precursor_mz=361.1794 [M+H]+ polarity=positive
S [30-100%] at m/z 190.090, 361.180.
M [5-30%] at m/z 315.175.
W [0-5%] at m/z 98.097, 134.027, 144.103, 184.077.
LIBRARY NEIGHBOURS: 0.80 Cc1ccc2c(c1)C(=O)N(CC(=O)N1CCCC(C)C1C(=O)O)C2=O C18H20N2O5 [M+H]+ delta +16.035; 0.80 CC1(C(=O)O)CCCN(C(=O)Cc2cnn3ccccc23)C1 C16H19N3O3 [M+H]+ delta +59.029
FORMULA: C16H28N2O5S
SMILES: CCCCC(C(=O)N1CC(C)C(C)(C(=O)O)C1)N1CCCS1(=O)=O
INSTRUMENT: Bruker timsTOF Pro 2
COLLISION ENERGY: 20 eV
CCS: 182.7
